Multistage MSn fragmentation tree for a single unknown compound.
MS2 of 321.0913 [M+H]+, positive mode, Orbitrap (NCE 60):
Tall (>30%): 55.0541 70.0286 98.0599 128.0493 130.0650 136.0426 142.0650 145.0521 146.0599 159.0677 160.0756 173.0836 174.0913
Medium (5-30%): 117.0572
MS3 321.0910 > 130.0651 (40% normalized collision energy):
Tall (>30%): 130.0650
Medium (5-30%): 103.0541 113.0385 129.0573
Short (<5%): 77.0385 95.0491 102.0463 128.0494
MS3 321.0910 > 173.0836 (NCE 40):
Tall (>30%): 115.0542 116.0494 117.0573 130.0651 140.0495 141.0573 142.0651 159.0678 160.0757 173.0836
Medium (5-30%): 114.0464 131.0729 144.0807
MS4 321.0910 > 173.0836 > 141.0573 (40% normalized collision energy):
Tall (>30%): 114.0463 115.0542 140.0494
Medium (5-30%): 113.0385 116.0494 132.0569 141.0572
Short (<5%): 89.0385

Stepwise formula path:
C15H17N2O4S+ -(C6H9NO4S)-> C9H8N+
{"formula": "C15H16N2O4S", "smiles": "COc1cc(C(=O)N2CCS(=O)(=O)CC2)c2ccccc2n1"}
